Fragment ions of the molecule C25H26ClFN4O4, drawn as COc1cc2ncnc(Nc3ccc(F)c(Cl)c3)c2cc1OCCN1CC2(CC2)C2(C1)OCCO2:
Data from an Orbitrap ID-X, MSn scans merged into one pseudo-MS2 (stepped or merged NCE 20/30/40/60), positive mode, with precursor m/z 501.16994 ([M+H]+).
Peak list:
56.04932, 38 C3H6N+; 67.05401, 5 C5H7+; 81.06967, 2 C6H9+; 95.04891, 7 C6H7O+; 138.09116, 3 C8H12NO+; 154.08602, 3 C8H12NO2+; 182.11745, 100 C10H16NO2+; 501.17058, 6 C25H27ClFN4O4+
